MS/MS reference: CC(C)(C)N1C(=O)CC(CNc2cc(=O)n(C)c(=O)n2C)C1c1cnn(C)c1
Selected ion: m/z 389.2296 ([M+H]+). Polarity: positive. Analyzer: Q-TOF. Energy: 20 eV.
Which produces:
161.0712 | 0.03 [C9H9N2O+]
166.0979 | 0.08 [C8H12N3O+]
168.0774 | 0.10 [C7H10N3O2+]
178.0980 | 1.00 [C9H12N3O+]
222.1608 | 0.15 [C12H20N3O+]
234.1607 | 0.87 [C13H20N3O+]
245.1039 | 0.11 [C12H13N4O2+]
251.1145 | 0.37 [C11H15N4O3+]
301.1665 | 0.06
307.1770 | 0.06 [C15H23N4O3+]
333.1675 | 0.18 [C15H21N6O3+]
389.2303 | 0.54 [C19H29N6O3+]
